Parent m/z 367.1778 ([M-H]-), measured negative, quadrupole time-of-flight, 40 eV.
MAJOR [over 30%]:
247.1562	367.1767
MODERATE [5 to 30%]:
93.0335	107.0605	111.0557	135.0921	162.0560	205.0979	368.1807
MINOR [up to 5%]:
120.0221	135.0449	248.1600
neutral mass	368.1848
precursor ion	C20H23N4O3-
formula	C20H24N4O3
rdbe	11
smiles	C1CN(C(=O)c2cnc(C)nc2C(C)C)CCN1C(=O)c1ccc(O)cc1
